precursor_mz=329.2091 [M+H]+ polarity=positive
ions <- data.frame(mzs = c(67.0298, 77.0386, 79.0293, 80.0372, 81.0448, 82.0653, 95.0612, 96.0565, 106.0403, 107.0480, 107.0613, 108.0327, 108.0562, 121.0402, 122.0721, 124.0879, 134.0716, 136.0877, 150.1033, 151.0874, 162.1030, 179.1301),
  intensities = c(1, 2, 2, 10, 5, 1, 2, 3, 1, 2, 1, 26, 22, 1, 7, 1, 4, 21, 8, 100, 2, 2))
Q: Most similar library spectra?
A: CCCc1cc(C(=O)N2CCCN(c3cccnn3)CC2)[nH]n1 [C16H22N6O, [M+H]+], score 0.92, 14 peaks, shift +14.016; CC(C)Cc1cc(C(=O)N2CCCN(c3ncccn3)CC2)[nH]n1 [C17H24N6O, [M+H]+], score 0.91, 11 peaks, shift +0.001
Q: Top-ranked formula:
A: C17H24N6O
Q: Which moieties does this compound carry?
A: amide; pyrazole
Q: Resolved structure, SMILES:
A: CC(C)Cc1cc(C(=O)N2CCCN(c3cccnn3)CC2)[nH]n1
Q: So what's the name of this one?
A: 1-[3-(2-methylpropyl)-1H-pyrazole-5-carbonyl]-4-(pyridazin-3-yl)-1,4-diazepane
Q: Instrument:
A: Bruker timsTOF Pro 2
Q: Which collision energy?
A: 60 eV
Q: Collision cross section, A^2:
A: 178.8
